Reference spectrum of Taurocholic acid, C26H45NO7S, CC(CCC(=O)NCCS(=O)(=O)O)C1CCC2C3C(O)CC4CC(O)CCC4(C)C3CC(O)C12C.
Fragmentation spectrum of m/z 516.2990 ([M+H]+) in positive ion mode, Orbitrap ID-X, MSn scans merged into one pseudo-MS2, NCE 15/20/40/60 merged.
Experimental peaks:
    81.0696; 0.075
    105.0696; 0.077
    107.0852; 0.082
    119.0852; 0.078
    126.0216; 0.453
    145.1009; 0.085
    157.1009; 0.102
    159.1165; 0.086
    185.1324; 0.083
    199.1480; 0.106
    209.1325; 0.137
    319.2420; 0.074
    337.2524; 0.411
    462.2667; 1.000
    480.2775; 0.313
    498.2878; 0.085
